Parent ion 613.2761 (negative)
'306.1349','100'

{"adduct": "[2M-H]-", "formula": "C16H21NO5", "instrument": "Bruker timsTOF Pro 2", "collision_energy": "stepped 20/40/60 eV", "ccs": "244.0"}
